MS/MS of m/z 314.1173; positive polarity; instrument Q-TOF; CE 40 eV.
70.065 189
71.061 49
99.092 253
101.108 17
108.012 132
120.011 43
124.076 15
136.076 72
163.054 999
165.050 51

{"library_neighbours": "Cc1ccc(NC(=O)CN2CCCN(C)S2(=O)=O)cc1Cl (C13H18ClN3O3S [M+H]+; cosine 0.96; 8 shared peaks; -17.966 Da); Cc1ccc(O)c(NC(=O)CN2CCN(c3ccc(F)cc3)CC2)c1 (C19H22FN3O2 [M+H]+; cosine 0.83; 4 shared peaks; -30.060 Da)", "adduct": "[M+H]+", "formula": "C13H19N3O4S", "precursor_ion": "C13H20N3O4S+", "fragments": "108.012 C2H6NO2S+; 99.092 C5H11N2+; 70.065 C4H8N+", "groups": "amide; methoxy; sulfonamide; benzene ring", "smiles": "COc1ccc(NC(=O)CN2CCCN(C)S2(=O)=O)cc1"}
